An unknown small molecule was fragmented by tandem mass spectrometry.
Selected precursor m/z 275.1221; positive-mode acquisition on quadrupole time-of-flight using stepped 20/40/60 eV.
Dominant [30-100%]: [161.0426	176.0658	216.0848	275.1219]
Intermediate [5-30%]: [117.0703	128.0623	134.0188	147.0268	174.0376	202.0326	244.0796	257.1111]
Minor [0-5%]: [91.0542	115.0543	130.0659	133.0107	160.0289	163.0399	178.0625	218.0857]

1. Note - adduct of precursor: [M+H]+
2. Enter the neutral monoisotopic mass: 274.1140
3. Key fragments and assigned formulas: 257.1111 C15H17N2S+, 244.0796 C14H14NOS+, 218.0857 C12H14N2S+, 216.0848 C13H14NS+, 202.0326 C11H8NOS+, 174.0376 C10H8NS+, 117.0703 C9H9+, 91.0542 C7H7+
4. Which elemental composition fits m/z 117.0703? C9H9+
5. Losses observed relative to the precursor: H2O (water) to 257.1111; CH5N (methylamine) to 244.0796
6. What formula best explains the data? C15H18N2OS
7. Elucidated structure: CNC(=O)Cc1nc(-c2ccc(C(C)C)cc2)cs1
